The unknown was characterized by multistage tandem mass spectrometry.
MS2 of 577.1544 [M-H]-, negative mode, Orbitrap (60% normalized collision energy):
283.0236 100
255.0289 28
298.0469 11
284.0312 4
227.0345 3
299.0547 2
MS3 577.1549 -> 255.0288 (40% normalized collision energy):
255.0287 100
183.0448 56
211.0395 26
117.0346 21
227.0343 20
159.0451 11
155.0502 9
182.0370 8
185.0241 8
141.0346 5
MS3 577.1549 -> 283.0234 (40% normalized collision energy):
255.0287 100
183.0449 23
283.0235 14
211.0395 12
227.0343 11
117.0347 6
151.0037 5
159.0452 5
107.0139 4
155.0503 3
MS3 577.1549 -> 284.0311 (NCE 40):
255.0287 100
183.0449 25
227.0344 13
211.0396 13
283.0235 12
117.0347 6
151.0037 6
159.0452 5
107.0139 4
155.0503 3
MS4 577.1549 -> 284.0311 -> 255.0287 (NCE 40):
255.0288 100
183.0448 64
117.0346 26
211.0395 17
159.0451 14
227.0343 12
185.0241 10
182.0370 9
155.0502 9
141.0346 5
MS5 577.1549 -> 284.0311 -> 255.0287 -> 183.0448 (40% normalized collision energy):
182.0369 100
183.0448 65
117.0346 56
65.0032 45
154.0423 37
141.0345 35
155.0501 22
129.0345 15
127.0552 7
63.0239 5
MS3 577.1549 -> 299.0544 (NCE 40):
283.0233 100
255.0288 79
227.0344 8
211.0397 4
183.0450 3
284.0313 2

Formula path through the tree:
C27H29O14- -(C13H22O9)-> C14H7O5-
C27H29O14- -(C12H22O8)-> C15H7O6-
C27H29O14- -(C12H21O8)-> C15H8O6- -(CHO)-> C14H7O5-
C27H29O14- -(C11H18O8)-> C16H11O6-
Empirical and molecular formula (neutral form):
C27H30O14
Structure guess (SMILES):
COc1cc(O)c2c(=O)c(OC3OC(CO)C(O)C3OC3OC(C)C(O)C(O)C3O)c(-c3ccc(O)cc3)oc2c1
